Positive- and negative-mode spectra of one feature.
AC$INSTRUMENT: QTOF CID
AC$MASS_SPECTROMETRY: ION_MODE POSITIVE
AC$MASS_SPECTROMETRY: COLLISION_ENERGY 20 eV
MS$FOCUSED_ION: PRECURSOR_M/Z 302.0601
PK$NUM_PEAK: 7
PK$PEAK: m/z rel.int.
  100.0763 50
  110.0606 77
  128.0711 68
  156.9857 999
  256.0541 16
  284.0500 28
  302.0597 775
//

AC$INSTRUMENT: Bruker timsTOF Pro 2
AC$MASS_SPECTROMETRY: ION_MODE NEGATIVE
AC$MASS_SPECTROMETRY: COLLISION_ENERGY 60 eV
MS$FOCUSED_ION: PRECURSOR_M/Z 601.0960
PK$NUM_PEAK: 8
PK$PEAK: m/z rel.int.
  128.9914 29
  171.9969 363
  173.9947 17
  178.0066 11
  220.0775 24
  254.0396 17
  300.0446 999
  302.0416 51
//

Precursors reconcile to 301.0528 from 302.0601 as [M+H]+; 301.0516 from 601.0960 as [2M-H]-.
Formula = C13H13ClFNO4
Fragments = from the [M+H]+ precursor, 156.9857 C7H3ClFO+, 128.0711 C6H10NO2+, 100.0763 C5H10NO+
Smiles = O=C(c1ccc(Cl)cc1F)N1CCC(O)(C(=O)O)CC1
